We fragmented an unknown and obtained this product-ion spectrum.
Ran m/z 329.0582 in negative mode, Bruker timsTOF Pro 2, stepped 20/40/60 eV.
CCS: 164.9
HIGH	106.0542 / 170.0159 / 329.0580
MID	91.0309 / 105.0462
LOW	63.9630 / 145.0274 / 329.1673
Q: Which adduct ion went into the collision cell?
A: [M-H]-
Q: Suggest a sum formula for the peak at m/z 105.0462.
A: C6H5N2-
Q: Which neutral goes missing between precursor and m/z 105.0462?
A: C8H7F3O2S
Q: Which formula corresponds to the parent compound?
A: C14H13F3N2O2S
Q: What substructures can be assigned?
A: aniline nitrogen; sulfonamide; benzene ring; pyridine; trifluoromethyl
Q: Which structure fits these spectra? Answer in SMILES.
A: Cc1ncccc1NS(=O)(=O)Cc1ccccc1C(F)(F)F
